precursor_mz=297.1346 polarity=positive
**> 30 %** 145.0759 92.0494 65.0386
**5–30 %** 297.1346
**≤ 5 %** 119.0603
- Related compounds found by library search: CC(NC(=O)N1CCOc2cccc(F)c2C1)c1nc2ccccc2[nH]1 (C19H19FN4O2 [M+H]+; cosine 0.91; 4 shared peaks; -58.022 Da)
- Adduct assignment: [M+H]+
- Formula: C16H16N4O2
- Product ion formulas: 145.0759 C9H9N2+; 119.0603 C7H7N2+; 92.0494 C6H6N+
- Canonical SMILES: CC(NC(=O)c1cc(C2CC2)on1)c1nc2ccccc2[nH]1
- Instrument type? Orbitrap ID-X, MSn scans merged into one pseudo-MS2
- CE: merged NCE 20/30/40/60
